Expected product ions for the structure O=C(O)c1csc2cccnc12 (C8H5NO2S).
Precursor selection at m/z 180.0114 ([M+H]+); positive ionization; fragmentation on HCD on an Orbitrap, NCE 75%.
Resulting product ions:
63.023 67
81.033 6
90.033 100
106.995 47
132.998 6
134.006 88
152.016 6
180.011 14
